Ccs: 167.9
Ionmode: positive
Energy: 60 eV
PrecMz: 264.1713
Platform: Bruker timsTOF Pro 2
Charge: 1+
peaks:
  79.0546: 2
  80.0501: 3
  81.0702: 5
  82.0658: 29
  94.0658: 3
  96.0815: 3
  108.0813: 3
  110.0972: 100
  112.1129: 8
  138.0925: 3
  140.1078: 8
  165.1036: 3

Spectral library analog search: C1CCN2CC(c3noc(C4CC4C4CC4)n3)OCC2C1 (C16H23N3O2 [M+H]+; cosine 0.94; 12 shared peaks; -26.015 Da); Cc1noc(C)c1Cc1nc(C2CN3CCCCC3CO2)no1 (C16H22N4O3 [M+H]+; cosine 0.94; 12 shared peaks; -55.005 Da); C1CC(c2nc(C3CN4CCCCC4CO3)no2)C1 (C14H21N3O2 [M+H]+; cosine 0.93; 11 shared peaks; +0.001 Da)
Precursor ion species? [M+H]+
Predicted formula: C14H21N3O2
MS2 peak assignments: 140.1078 C8H14NO+, 110.0972 C7H12N+, 82.0658 C5H8N+
Candidate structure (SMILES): CC1CC1c1nc(C2CN3CCCCC3CO2)no1
What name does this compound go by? 5-(2-methylcyclopropyl)-3-[(3R)-octahydropyrido[2,1-c][1,4]oxazin-3-yl]-1,2,4-oxadiazole
